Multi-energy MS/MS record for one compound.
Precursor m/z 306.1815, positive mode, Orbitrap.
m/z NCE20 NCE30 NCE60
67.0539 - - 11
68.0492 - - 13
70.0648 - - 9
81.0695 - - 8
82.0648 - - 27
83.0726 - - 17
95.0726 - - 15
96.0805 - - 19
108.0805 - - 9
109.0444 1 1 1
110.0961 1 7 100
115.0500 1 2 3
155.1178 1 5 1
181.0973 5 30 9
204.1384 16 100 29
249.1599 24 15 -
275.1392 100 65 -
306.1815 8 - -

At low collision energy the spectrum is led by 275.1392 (C15H19N2O3+); at high energy, 110.0961 (C7H12N+) takes over.
Precursor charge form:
[M+H]+
List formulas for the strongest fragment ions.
275.1392 C15H19N2O3+; 249.1599 C14H21N2O2+; 204.1384 C13H18NO+; 181.0973 C9H13N2O2+; 110.0961 C7H12N+; 96.0805 C6H10N+; 95.0726 C6H9N+; 83.0726 C5H9N+
Molecular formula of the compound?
C16H23N3O3
Connectivity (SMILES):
CNC(=O)NC(=O)CN1CCC(COc2ccccc2)CC1
